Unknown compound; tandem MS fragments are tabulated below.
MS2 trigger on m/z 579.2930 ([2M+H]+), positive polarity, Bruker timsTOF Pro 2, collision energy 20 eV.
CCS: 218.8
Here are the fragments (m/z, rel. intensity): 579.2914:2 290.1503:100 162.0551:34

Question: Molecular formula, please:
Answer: C15H19N3O3
Question: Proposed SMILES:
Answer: CN1CC(NCc2ccc3c(c2)oc(=O)n3C)CCC1=O
